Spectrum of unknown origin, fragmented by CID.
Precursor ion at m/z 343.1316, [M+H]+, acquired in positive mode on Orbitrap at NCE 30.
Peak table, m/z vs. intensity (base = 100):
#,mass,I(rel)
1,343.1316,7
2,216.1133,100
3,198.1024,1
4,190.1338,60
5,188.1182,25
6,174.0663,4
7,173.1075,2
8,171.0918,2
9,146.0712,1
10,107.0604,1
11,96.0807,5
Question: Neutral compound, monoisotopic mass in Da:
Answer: 342.1247
Question: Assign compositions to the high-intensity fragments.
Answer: 216.1133 C12H14N3O+; 190.1338 C11H16N3+; 188.1182 C11H14N3+
Question: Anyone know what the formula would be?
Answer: C18H19ClN4O
Question: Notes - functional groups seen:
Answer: urea; benzene ring; pyridine; pyrrolidine; aryl chloride
Question: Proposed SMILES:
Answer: O=C(Nc1ccccc1Cl)N1CCC2CN(c3ccccn3)CC21
Question: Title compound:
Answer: N-(2-chlorophenyl)-5-(pyridin-2-yl)-octahydropyrrolo[3,4-b]pyrrole-1-carboxamide
